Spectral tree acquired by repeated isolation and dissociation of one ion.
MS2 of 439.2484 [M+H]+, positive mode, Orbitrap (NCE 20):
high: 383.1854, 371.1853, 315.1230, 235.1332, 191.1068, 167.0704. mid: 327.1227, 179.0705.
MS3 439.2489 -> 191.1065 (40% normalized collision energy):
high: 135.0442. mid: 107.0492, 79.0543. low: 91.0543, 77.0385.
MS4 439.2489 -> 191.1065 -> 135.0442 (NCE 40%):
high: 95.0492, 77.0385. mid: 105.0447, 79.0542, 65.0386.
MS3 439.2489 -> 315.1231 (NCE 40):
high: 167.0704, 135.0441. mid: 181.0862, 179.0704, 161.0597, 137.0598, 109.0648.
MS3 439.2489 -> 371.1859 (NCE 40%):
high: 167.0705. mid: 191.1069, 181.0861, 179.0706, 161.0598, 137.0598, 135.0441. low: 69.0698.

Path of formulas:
C27H35O5+ -(C15H20O3)-> C12H15O2+ -(C4H8)-> C8H7O2+
C27H35O5+ -(C9H16)-> C18H19O5+
C27H35O5+ -(C5H8)-> C22H27O5+
Q: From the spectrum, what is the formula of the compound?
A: C27H34O5
Q: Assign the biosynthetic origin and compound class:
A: Shikimates and Phenylpropanoids; Isoflavonoids; Isoflavanones
Q: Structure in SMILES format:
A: COc1cc2c(c(OC)c1CC=C(C)C)CC(c1ccc(O)c(CC=C(C)C)c1O)CO2
Q: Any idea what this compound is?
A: Licorisoflavan A
